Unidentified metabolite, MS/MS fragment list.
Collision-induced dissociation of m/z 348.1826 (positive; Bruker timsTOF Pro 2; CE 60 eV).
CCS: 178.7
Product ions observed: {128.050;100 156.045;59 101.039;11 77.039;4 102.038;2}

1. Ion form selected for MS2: [M+H]+
2. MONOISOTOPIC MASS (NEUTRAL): 347.1746
3. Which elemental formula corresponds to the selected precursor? C20H22N5O+
4. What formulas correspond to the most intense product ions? 156.045 C10H6NO+, 128.050 C9H6N+, 77.039 C6H5+
5. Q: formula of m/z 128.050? C9H6N+
6. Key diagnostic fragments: 77.039 = phenyl
7. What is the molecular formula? C20H21N5O
8. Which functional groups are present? amide, aniline nitrogen, benzene ring, pyridine, piperidine
9. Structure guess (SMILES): Cc1ccc(NC2CCN(C(=O)c3cccc4cccnc34)CC2)nn1
